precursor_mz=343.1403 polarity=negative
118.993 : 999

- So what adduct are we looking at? [M+Cl]-
- Formula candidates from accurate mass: C14H23F3N2O2 (-0.9 ppm), C12H28N4OS2 (+1.4 ppm), C15H27F2O2P (-2.5 ppm); 11 CHNOPSFCl formulas within 5 ppm
- What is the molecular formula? C14H23F3N2O2
- Functional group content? urea, trifluoromethyl
- Any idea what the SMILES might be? O=C(NCC1CCCC(C(F)(F)F)C1)NCC1CCCO1
- Which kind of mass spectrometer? Orbitrap ID-X
- Collision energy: 60% (normalized)
